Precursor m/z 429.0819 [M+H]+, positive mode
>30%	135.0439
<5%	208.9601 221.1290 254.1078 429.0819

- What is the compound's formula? C21H21BrN2O3
- Which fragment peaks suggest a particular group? 135.0439 = methylenedioxybenzyl or methoxybenzoyl
- Proposed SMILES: COc1ccc(C(=O)N2CCN(C(=O)C=Cc3ccc(Br)cc3)CC2)cc1
- MS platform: Orbitrap ID-X
- Which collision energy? NCE 15
